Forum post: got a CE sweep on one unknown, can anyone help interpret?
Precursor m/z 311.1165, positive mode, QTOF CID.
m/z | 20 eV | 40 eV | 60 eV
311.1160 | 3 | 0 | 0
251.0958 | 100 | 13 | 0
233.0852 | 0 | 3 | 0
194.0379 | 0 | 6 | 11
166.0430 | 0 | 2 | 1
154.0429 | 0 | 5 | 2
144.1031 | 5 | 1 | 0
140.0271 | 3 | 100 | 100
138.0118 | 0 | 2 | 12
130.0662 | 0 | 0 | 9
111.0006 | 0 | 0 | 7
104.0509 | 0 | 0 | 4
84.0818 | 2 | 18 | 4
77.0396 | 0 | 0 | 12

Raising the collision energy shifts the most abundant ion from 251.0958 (C13H16ClN2O+) to 140.0271 (C7H7ClN+).
Q: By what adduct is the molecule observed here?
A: [M+H]+
Q: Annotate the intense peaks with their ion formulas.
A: 251.0958 C13H16ClN2O+, 194.0379 C10H9ClNO+, 140.0271 C7H7ClN+, 138.0118 C7H5ClN+, 84.0818 C5H10N+, 77.0396 C6H5+
Q: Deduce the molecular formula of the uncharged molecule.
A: C15H19ClN2O3
Q: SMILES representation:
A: CCC(NC1CCN(c2ccccc2Cl)C1=O)C(=O)OC
